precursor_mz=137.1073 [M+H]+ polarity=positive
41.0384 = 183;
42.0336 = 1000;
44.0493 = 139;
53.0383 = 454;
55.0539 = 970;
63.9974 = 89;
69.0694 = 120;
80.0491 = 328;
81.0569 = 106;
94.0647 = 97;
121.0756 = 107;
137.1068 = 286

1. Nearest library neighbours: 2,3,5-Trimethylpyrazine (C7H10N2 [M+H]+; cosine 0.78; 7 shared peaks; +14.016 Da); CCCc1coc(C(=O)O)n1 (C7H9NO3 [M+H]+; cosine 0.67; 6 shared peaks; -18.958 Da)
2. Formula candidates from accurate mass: C8H12N2 (-0.2 ppm)
3. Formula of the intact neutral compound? C8H12N2
4. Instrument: Orbitrap ID-X
5. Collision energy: NCE 60%
